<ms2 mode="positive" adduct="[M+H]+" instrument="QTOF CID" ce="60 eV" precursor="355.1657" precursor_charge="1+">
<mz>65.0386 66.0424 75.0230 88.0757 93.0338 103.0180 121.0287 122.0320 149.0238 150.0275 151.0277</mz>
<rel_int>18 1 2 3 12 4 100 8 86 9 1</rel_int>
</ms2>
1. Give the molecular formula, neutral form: C20H22N2O4
2. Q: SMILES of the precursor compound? O=C(O)c1cccc(C(=O)NCC(c2ccccc2)N2CCOCC2)c1
